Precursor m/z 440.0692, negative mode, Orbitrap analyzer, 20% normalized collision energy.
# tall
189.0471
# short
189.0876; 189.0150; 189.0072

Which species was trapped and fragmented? [M-H]-. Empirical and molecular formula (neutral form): C19H15F4N3O3S. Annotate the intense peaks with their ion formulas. 189.0471 C10H6FN2O-. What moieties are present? sulfonamide, benzene ring, trifluoromethyl, aryl fluoride. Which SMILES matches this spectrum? O=S(=O)(NCCOc1ccc(-c2ccc(F)cc2)nn1)c1ccccc1C(F)(F)F.
